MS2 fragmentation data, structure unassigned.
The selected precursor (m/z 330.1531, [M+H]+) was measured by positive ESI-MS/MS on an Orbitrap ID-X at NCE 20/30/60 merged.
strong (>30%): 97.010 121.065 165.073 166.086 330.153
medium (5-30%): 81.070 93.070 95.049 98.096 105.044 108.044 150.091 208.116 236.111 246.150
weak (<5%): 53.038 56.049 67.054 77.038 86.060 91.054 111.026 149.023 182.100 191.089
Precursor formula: C19H24NO2S+
State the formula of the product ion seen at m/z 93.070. C7H9+
Formula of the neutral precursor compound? C19H23NO2S
RDB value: 9
Any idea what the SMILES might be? CC(Oc1ccccc1)C(=O)NCC1(c2ccsc2)CCCC1
